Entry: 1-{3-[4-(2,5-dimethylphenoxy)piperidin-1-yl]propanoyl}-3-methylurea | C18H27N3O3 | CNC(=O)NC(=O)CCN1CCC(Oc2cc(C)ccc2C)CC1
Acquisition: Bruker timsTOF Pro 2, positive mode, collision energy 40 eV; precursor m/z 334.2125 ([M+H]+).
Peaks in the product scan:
72.0451 [4] = C3H6NO+
84.0818 [6] = C5H10N+
96.0816 [26] = C6H10N+
97.0890 [7] = C6H11N+
98.0969 [12] = C6H12N+
139.0876 [26] = C7H11N2O+
175.1127 [22] = C12H15O+
181.0982 [25] = C9H13N2O2+
218.1546 [100] = C14H20NO+
303.1716 [19] = C17H23N2O3+
CCS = 188.1
